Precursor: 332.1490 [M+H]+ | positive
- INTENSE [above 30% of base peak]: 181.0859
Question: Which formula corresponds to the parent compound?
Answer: C18H21NO5
Question: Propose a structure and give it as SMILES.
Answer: COc1cc(OC)c(OC)cc1CNCc1ccc2c(c1)OCO2
Question: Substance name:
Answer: 1-(1,3-benzodioxol-5-yl)-N-(2,4,5-trimethoxybenzyl)methanamine
Question: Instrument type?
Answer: Orbitrap ID-X
Question: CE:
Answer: NCE 15%
